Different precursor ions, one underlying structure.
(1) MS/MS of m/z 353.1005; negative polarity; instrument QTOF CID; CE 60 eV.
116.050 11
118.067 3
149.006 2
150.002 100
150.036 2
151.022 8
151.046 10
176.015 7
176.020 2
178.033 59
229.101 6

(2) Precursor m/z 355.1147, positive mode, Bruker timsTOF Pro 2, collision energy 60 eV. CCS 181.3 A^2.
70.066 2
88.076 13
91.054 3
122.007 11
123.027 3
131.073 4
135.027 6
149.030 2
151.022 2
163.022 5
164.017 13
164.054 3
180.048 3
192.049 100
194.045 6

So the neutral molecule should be 354.1078 from 353.1005 as [M-H]-; 354.1074 from 355.1147 as [M+H]+.
{"formula": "C16H22N2O3S2", "fragments": "from the [M-H]- precursor, 178.033 C9H8NOS-; 151.046 C8H9NS-", "smiles": "CSCC(=O)Nc1sc2c(c1C(=O)N1CCOCC1)CCCC2"}
